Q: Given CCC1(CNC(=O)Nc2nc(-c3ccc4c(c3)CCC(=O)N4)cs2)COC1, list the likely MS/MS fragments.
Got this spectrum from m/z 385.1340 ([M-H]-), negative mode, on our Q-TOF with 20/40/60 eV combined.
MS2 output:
244.0552 999 C12H10N3OS-
217.0446 826 C11H9N2OS-
385.1339 508 C19H21N4O3S-
189.0133 154
184.0641 113
190.0329 113
171.0567 109
183.0549 61
Ion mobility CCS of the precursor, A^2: 205.5
